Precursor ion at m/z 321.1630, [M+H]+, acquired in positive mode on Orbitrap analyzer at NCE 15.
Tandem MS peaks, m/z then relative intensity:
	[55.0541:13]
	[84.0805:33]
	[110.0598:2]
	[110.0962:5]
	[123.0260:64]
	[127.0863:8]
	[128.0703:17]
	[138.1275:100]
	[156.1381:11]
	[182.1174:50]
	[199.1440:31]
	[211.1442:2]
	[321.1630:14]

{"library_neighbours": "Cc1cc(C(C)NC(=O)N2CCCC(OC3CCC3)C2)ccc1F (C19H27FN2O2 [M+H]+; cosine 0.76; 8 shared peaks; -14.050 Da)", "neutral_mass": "320.1558", "candidate_formulas": "C17H24N2O2S (-0.4 ppm), C25H20 (-2.4 ppm), C10H24N8S2 (-2.5 ppm), C10H21FN8OS (+4.4 ppm), C12H19F3N6O (-4.7 ppm); 16 CHNOPSFCl formulas within 5 ppm", "formula": "C17H24N2O2S", "precursor_ion": "C17H25N2O2S+", "smiles": "O=C(NC1CC1c1ccsc1)N1CCC(OC2CCC2)CC1"}
